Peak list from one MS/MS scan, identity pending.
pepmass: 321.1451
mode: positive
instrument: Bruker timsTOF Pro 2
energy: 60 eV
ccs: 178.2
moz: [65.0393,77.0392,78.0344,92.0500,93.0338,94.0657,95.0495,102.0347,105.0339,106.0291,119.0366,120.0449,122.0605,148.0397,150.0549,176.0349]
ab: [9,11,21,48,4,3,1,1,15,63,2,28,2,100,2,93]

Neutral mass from [M+H]+: 321.1451 - 1.0073 = 320.1378 Da.
44 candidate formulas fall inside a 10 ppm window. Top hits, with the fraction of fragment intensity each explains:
C16H20N2O5 +1.9 ppm, 97%
C14H22F2N2O2S +2.6 ppm, 72%
C14H17FN6O2 -5.9 ppm, 74%
C15H21N4O2P -7.5 ppm, 76%
In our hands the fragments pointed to C16H20N2O5: +1.9 ppm, RDBE 8.
Interpretation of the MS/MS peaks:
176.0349 C9H6NO3+, loss of C7H15NO2
148.0397 C8H6NO2+, loss of C8H15NO3
120.0449 C7H6NO+, loss of C9H15NO4
106.0291 C6H4NO+, loss of C10H17NO4
92.0500 C6H6N+, loss of C10H15NO5
Structure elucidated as CCC(CC)(CNC(=O)c1ccc2c(c1)OCC(=O)N2)C(=O)O; its formula is C16H20N2O5.
